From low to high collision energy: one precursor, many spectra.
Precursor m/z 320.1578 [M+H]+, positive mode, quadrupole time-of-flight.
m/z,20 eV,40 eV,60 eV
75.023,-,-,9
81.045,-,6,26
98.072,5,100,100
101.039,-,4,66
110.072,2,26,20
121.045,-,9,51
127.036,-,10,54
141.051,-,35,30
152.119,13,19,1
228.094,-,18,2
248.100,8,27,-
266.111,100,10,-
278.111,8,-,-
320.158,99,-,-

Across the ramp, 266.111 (C13H14F2N3O+) is the base peak at the low end and 98.072 (C4H8N3+) at the high end.
Elemental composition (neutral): C17H19F2N3O
Connectivity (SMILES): Cc1cnn(CC2CC2)c1NC(=O)CCc1cc(F)ccc1F
